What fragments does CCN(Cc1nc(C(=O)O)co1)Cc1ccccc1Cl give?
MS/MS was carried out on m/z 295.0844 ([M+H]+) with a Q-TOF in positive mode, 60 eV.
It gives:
89.039 (178, C7H5+), 90.046 (48, C7H6+), 99.000 (74), 125.016 (999, C7H6Cl+)
CCS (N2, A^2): 162.5
